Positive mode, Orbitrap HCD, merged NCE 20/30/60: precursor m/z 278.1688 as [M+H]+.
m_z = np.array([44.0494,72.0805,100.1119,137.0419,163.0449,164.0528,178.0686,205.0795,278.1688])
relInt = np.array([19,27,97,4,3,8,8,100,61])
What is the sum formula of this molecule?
C15H23N3S
SMILES:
CCN(CC)CCNc1nc2c(C)ccc(C)c2s1
